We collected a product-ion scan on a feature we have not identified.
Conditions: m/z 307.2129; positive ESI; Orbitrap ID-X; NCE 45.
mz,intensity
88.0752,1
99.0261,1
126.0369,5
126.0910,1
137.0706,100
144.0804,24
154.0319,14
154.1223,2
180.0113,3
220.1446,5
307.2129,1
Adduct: [M+H]+
Fragments: 220.1446 C12H18N3O+, 137.0706 C7H9N2O+
Formula: C16H26N4O2
Smiles: Cc1nn(C)c(C)c1C(=O)NCC1(N2CCOCC2)CCC1
